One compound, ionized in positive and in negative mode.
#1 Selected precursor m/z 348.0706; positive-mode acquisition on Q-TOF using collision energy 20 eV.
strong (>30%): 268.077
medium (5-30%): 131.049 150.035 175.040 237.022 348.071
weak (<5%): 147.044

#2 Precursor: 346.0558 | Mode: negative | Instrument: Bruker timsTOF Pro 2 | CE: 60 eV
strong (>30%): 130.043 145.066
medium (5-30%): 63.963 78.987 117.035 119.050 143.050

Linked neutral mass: 347.0633 from 348.0706 as [M+H]+; 347.0631 from 346.0558 as [M-H]-
FORMULA	C17H14FNO4S
FRAGMENTS	from the [M+H]+ precursor, 268.077 C16H11FNO2+; 237.022 C11H9O4S+; 131.049 C9H7O+
SMILES	CS(=O)(=O)Cc1c(C(=O)Nc2cccc(F)c2)oc2ccccc12
